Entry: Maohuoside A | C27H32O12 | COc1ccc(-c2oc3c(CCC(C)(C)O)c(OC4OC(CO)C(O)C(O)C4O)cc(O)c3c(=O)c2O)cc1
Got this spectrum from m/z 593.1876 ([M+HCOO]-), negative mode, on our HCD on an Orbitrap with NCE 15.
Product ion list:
385.1292 100 C21H21O7-
547.1821 64 C27H31O12-
